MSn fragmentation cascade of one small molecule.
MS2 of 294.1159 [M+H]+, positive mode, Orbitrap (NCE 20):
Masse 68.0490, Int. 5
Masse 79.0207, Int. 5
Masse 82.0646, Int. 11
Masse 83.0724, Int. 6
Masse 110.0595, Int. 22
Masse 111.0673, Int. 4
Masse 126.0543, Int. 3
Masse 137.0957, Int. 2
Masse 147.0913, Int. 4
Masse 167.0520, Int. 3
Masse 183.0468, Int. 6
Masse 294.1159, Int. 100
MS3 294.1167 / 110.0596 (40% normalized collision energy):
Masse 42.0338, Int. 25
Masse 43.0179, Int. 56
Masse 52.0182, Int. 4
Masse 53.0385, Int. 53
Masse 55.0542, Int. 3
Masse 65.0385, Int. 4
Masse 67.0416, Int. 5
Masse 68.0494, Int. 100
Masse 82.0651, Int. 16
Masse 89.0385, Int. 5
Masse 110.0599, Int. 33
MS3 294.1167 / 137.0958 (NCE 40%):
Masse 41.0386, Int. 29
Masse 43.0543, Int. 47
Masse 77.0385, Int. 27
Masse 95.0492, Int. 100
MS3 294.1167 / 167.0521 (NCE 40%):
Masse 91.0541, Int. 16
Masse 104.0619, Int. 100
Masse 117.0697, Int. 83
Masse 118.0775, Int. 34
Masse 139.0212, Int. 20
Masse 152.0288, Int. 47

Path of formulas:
C15H20NO3S+, minus C9H12O2S gives C6H8NO+
C15H20NO3S+, minus C6H9NO2 gives C9H11OS+
Q: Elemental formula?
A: C15H19NO3S
Q: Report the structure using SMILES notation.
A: Cc1noc(C)c1CS(=O)(=O)c1ccc(C(C)C)cc1
